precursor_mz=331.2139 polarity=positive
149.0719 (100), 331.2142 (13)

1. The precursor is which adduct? [M+H]+
2. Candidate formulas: C18H26N4O2 (+3.2 ppm), C13H27ClN8 (+5.8 ppm), C15H30N4O2S (-7.0 ppm); 19 CHNOPSFCl formulas within 10 ppm
3. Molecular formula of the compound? C18H26N4O2
4. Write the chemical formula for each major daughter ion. 149.0719 C8H9N2O+
5. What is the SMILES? c1cc(C(=O)N2CCCC(C(=O)NCC3CC3)C2)cnc1N(C)C
6. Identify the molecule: N-(cyclopropylmethyl)-1-[6-(dimethylamino)pyridine-3-carbonyl]piperidine-3-carboxamide
7. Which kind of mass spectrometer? Bruker timsTOF Pro 2
8. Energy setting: 20 eV
9. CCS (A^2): 186.9
